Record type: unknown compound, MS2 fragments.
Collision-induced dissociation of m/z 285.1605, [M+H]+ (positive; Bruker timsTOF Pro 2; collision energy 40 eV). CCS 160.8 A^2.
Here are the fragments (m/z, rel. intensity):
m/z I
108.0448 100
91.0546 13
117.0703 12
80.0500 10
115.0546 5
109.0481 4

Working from [M+H]+: M = 285.1605 - 1.0073 = 284.1532 Da.
Mass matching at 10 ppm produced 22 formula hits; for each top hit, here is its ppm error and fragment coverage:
C10H20N8S +0.2 ppm, 97%
C17H20N2O2 +2.6 ppm, 97%
C12H21ClN6 +5.6 ppm, 93%
C10H17FN8O +8.1 ppm, 97%
Fragment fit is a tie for C17H20N2O2 and C10H20N8S. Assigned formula C17H20N2O2 (+2.6 ppm, RDBE 9).
Consistent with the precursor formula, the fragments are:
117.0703 C9H9+, loss of C8H12N2O2
115.0546 C9H7+, loss of C8H14N2O2
108.0448 C6H6NO+, loss of C11H15NO
91.0546 C7H7+, loss of C10H14N2O2; benzyl/tropylium
80.0500 C5H6N+, loss of C12H15NO2
Formula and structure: C17H20N2O2; Cn1cccc1C(=O)N1CCOCC1Cc1ccccc1
